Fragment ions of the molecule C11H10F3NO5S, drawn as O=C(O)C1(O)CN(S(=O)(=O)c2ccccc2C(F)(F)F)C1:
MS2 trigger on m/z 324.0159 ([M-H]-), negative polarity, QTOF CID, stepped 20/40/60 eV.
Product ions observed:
145.0275|1.00 C7H4F3-;160.0389|0.03;208.9890|0.59 C7H4F3O2S-;224.0002|0.10;238.0161|0.04;296.0206|0.04 C10H9F3NO4S-;324.0167|0.26 C11H9F3NO5S-
